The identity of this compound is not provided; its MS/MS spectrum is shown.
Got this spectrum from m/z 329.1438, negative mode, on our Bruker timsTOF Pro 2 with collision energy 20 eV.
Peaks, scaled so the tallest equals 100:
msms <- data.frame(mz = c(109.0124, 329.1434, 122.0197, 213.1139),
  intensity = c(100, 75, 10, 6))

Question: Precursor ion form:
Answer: [M-H]-
Question: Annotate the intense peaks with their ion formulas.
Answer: 122.0197 C7H6S-; 109.0124 C6H5S-
Question: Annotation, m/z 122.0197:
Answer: C7H6S-
Question: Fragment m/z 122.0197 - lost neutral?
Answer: C10H15N4O
Question: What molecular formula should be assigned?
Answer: C17H22N4OS
Question: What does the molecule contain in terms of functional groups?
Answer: amide; thioether; benzene ring
Question: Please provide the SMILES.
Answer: CC(C)C(Sc1ccccc1)C(=O)NCc1nnc2n1CCC2
